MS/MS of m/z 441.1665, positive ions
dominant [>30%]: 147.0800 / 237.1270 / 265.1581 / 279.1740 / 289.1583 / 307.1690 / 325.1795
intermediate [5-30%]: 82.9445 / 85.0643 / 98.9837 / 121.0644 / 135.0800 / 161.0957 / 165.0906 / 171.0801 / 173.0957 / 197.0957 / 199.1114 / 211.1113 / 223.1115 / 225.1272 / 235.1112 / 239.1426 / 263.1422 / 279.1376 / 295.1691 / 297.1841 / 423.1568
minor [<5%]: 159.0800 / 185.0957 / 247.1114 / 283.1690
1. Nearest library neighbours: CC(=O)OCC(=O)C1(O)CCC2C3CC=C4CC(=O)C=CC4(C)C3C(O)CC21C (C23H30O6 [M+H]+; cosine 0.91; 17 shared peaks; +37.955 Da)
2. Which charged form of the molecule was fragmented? [M+H]+
3. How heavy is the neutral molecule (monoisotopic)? 440.1600
4. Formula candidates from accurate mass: C23H30ClFO3S (+0.9 ppm), C21H29O8P (-1.8 ppm), C13H22F2N8O7 (+2.9 ppm), C16H33Cl2F2N2O3P (+4.2 ppm); 120 CHNOPSFCl formulas within 5 ppm
5. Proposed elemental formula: C21H29O8P
6. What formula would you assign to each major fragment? 325.1795 C21H25O3+, 307.1690 C21H23O2+, 289.1583 C21H21O+, 279.1740 C20H23O+, 265.1581 C19H21O+, 239.1426 C17H19O+, 237.1270 C17H17O+, 147.0800 C10H11O+
7. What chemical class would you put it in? Steroids and steroid derivatives / Pregnane steroids
8. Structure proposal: CC12C=CC(=O)C=C1CCC1C2C(O)CC2(C)C1CCC2(O)C(=O)COP(=O)(O)O
9. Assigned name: Prednisolone phosphate
10. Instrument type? Orbitrap ID-X
11. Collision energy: 20% (normalized)
